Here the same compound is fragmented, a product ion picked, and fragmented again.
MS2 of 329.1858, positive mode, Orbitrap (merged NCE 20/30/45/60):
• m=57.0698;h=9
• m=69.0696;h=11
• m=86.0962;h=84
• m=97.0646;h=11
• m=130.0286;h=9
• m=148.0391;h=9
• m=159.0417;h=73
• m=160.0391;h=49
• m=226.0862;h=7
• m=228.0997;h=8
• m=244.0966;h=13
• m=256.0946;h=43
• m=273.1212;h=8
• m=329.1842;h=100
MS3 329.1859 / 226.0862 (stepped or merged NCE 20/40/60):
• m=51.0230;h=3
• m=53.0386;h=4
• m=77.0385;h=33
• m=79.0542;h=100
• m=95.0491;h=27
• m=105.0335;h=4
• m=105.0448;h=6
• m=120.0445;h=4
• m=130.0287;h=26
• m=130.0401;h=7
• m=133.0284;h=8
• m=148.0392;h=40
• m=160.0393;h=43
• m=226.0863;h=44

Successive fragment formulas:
C19H25N2O3+, minus C5H13NO gives C14H12NO2+
Adduct	[M+H]+
Formula	C19H24N2O3
Smiles	O=C1c2ccccc2C(=O)N1CCCCCC(=O)NC1CCCC1
